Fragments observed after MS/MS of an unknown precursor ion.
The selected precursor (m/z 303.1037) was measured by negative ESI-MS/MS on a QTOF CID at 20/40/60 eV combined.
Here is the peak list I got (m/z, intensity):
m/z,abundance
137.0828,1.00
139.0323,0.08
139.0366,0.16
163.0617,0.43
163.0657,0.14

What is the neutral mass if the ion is [M-H]-? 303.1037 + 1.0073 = 304.1110 Da.
Of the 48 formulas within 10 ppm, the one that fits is C13H16N6OS (+1.1 ppm, RDBE 9).
Fragment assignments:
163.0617 C7H7N4O-, loss of C6H8N2S
139.0323 C6H7N2S-, loss of C7H8N4O
137.0828 C6H9N4-, loss of C7H6N2OS
Bond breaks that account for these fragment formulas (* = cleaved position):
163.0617 *C(=O)NCc1nc(C2CC2)n[nH]1
139.0323 *Nc1nc2c(s1)CCC2
137.0828 *NCc1nc(C2CC2)n[nH]1
So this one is 1-{4H,5H,6H-cyclopenta[d][1,3]thiazol-2-yl}-3-[(3-cyclopropyl-1H-1,2,4-triazol-5-yl)methyl]urea, C13H16N6OS, with SMILES O=C(NCc1nc(C2CC2)n[nH]1)Nc1nc2c(s1)CCC2.
